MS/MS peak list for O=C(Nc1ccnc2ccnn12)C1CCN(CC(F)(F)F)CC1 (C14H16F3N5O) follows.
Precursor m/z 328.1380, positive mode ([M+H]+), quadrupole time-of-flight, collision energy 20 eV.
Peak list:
big peaks: 194.079
mid-size peaks: 135.067,166.084,328.138
small peaks: 134.097,180.103
CCS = 170.4
